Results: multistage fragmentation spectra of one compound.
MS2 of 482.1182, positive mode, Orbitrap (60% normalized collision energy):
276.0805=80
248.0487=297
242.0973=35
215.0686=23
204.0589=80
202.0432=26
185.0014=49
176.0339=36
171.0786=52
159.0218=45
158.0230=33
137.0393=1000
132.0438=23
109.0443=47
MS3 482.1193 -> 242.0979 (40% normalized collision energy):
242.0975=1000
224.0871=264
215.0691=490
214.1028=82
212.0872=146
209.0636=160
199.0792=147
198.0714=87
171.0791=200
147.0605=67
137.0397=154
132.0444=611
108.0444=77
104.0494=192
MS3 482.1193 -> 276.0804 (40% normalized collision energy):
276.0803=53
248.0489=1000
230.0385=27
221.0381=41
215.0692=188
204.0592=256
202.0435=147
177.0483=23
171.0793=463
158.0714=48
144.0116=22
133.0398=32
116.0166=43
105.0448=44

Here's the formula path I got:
C24H21FN3O5S+ -(C9H8N2O4S)-> C15H13FNO+
C24H21FN3O5S+ -(C11H7FO3)-> C13H14N3O2S+
- Identify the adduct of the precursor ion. [M+H]+
- Which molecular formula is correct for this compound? C24H20FN3O5S
- Tentative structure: CCOC(=O)c1sc(N2C(=O)C(=O)C(=C(O)c3ccc(C)c(F)c3)C2c2cccnc2)nc1C
